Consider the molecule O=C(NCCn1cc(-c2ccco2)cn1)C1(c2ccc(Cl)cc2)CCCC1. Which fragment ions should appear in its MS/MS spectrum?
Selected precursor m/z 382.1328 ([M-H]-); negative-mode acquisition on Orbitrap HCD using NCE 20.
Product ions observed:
[133.0401: 618 | 175.0318: 95 | 177.0468: 999 | 179.0623: 158 | 382.1317: 459]
